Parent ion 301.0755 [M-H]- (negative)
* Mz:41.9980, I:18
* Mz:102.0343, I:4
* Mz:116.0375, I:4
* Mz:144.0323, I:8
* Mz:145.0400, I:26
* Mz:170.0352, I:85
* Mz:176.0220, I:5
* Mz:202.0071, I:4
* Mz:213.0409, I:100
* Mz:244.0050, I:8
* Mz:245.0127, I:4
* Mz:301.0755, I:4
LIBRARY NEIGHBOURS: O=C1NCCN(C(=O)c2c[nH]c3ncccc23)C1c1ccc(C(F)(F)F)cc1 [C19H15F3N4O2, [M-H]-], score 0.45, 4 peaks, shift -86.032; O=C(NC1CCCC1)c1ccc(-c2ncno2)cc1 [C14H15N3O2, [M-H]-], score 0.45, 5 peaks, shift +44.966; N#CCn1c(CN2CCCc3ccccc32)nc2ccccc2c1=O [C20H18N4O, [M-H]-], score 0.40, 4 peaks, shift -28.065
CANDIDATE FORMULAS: C9H15ClN8S (-0.4 ppm), C11H18ClF3N2S (-1.2 ppm), C12H16FN2O4P (-1.3 ppm), C14H14N4O2S (-3.2 ppm); 25 CHNOPSFCl formulas within 5 ppm
FORMULA: C14H14N4O2S
NEUTRAL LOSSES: C4H8 (butene) to 245.0127
SMILES: CCCCSc1nc(=O)c2nc3ccccc3c(=O)n2[nH]1
INSTRUMENT: Orbitrap ID-X
COLLISION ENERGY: 45% (normalized)
